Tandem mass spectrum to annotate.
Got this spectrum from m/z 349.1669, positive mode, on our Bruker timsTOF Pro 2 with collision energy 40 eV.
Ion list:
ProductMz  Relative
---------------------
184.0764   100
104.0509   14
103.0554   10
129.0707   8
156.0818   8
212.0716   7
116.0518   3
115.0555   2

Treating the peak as [M+H]+ leaves a neutral of 349.1669 - 1.0073 = 348.1596 Da.
Of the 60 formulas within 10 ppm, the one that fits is C20H20N4O2 (+2.9 ppm, RDBE 13).
With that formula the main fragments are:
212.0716 C13H10NO2+, loss of C7H11N3
184.0764 C12H10NO+, loss of C8H11N3O
156.0818 C11H10N+, loss of C9H11N3O2
116.0518 C8H6N+, loss of C12H15N3O2
104.0509 C7H6N+, loss of C13H15N3O2
Fragments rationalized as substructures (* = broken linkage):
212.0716 *C(=O)c1nc(-c2ccccc2)oc1C1CC1
184.0764 *c1nc(-c2ccccc2)oc1C1CC1
We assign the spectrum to N-{2-[3-(but-3-yn-1-yl)-3H-diazirin-3-yl]ethyl}-5-cyclopropyl-2-phenyl-1,3-oxazole-4-carboxamide, formula C20H20N4O2, SMILES C#CCCC1(CCNC(=O)c2nc(-c3ccccc3)oc2C2CC2)N=N1.
